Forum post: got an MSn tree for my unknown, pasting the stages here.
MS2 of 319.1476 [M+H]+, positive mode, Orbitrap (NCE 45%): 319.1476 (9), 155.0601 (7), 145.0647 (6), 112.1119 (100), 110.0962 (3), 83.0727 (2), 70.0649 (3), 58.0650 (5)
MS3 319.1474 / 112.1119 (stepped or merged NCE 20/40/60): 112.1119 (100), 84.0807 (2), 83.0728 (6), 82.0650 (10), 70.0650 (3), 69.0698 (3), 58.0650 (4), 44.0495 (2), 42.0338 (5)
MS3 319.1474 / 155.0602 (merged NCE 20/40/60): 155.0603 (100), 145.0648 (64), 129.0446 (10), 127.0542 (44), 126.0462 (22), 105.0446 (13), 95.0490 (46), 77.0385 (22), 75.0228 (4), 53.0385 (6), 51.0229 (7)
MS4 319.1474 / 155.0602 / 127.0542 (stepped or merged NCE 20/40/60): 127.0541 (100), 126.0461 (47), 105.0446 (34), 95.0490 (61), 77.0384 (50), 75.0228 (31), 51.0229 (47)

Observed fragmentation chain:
C17H23N2O2S+, minus C10H9NO2S gives C7H14N+
1. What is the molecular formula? C17H22N2O2S
2. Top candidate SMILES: CN1CCC(CNS(=O)(=O)c2cccc3ccccc23)CC1
